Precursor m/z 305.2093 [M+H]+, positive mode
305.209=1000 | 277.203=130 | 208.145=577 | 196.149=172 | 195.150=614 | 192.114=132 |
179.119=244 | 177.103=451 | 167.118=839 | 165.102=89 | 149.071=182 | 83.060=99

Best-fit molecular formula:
C15H24N6O
Proposed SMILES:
CCn1nncc1CNCC1CCCOC1c1nccn1C
MS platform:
Bruker timsTOF Pro 2
CE:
20 eV
CCS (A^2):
170.0
